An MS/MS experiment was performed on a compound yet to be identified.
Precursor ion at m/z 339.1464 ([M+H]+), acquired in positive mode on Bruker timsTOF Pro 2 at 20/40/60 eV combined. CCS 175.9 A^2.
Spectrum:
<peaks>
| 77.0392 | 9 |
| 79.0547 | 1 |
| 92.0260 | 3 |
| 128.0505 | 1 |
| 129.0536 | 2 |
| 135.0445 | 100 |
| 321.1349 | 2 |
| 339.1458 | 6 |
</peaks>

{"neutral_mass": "338.1379", "diagnostic_ions": "135.0445 = methylenedioxybenzyl or methoxybenzoyl; 77.0392 = phenyl", "formula": "C18H18N4O3", "smiles": "c1ccc(OC)c(C(=O)Nc2cccc(OCCn3cncn3)c2)c1"}
